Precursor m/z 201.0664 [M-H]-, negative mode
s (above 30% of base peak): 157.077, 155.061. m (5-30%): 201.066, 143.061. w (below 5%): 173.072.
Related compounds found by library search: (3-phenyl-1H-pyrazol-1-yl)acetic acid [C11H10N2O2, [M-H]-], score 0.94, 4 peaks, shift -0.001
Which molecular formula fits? C11H10N2O2
Which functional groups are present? carboxylic acid; benzene ring; imidazole
Report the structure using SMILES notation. O=C(O)Cn1cncc1-c1ccccc1
What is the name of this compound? 2-(5-phenyl-1H-imidazol-1-yl)acetic acid
Instrument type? Orbitrap ID-X
Energy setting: 20% (normalized)
